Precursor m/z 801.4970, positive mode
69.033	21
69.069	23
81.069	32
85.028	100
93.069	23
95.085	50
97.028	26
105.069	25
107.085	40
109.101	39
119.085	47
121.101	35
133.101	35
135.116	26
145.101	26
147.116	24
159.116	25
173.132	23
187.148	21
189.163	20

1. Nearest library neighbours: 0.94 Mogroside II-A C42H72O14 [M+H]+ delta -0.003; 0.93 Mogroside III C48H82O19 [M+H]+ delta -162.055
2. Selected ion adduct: [M+H]+
3. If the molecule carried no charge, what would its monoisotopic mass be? 800.4922
4. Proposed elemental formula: C42H72O14
5. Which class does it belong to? Lipids and lipid-like molecules / Steroids and steroid derivatives
6. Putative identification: Mogroside IIA1
7. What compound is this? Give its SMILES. CC(CCC(OC1OC(COC2OC(CO)C(O)C(O)C2O)C(O)C(O)C1O)C(C)(C)O)C1CCC2(C)C3CC=C4C(CCC(O)C4(C)C)C3(C)C(O)CC12C
8. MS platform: Orbitrap ID-X
9. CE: NCE 60
